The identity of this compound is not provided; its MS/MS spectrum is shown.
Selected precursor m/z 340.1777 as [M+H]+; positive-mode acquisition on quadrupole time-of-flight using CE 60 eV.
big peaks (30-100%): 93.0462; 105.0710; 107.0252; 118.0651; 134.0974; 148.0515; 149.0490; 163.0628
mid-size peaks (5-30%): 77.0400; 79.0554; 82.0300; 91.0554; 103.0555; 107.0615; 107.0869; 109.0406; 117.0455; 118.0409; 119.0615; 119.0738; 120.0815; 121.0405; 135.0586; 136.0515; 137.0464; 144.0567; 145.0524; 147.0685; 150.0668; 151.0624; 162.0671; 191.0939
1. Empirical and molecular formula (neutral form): C18H21N5O2
2. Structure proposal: CCN(CC(=O)Nc1c(C)cccc1C)c1ncnc2onc(C)c12
